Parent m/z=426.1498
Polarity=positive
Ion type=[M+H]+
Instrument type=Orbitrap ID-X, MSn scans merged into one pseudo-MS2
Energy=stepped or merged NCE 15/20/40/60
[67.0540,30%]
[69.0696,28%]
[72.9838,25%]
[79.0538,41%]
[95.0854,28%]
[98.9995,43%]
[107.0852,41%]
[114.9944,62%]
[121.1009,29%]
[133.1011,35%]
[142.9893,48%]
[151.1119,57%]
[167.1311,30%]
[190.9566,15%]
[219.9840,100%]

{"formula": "C21H28ClNO4S", "smiles": "O=S(=O)(c1cc(Cl)ccc1OCC1CCC1)N1CC2(CCOCC2)C1C1CC1"}
